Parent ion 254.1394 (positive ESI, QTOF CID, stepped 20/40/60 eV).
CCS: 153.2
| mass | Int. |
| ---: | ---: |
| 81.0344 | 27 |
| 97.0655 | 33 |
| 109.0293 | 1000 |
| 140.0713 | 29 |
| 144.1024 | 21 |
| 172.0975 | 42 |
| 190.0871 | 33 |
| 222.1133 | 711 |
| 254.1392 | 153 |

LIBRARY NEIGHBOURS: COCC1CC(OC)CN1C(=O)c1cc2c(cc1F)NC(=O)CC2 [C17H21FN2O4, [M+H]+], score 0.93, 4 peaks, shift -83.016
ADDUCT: [M+H]+
FORMULA: C13H19NO4
NEUTRAL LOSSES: CH4O (methanol) to 222.1133
SMILES: COCC1CC(OC)CN1C(=O)c1occc1C
